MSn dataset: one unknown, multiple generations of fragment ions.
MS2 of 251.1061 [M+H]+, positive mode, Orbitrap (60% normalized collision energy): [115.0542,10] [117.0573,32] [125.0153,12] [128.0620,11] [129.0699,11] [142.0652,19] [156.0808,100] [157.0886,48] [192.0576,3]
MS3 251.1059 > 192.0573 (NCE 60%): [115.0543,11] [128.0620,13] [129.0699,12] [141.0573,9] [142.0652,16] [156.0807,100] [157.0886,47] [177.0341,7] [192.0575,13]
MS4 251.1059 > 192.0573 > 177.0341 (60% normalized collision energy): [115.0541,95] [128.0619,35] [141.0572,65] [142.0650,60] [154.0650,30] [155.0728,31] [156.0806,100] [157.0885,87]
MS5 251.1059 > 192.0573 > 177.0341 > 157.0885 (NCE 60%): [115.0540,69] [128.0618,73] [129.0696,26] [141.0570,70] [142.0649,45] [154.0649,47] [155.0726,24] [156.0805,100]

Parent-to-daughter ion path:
C12H16ClN4+ -(CH5N3)-> C11H11ClN+ -(CH3)-> C10H8ClN+
So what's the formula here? C12H15ClN4
SMILES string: CNC(C)c1cn(-c2ccc(Cl)cc2C)nn1
